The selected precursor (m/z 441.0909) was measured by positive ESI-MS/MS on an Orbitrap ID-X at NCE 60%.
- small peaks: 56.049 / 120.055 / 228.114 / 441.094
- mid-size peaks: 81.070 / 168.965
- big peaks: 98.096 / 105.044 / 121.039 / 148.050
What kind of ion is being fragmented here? [M+H]+. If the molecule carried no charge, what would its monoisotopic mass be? 440.0848. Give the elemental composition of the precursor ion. C21H22BrN4O2+. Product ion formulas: 168.965 C7H6Br+, 148.050 C7H6N3O+, 98.096 C6H12N+, 81.070 C6H9+. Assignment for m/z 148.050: C7H6N3O+. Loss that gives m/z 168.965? C14H16N4O2. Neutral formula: C21H21BrN4O2. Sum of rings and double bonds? 13. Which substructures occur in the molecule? amide; benzene ring; pyridine; aryl bromide. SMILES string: C1(NC(=O)Cc2ccccc2Br)(c2nc(-c3ccncc3)no2)CCCCC1.
